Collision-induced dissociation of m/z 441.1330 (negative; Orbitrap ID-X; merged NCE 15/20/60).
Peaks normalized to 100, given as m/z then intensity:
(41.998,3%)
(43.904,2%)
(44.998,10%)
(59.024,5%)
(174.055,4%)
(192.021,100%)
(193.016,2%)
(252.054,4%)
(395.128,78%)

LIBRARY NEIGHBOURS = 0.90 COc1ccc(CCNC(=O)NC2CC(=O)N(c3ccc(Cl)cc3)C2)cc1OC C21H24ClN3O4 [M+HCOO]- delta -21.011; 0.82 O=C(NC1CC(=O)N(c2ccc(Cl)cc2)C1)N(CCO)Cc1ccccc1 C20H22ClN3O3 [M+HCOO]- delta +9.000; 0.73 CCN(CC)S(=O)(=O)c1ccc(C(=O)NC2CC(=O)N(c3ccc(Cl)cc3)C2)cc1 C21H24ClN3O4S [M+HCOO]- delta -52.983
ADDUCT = [M+HCOO]-
CANDIDATE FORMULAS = C16H26F2N2O3S2 (-1.2 ppm), C21H21ClN4O2 (-1.3 ppm), C16H29ClF4S2 (+3.2 ppm); 81 CHNOPSFCl formulas within 5 ppm
FORMULA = C21H21ClN4O2
RDBE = 13
SMILES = Cc1cc2cc(CNC(=O)NC3CC(=O)N(c4ccc(Cl)cc4)C3)ccc2[nH]1
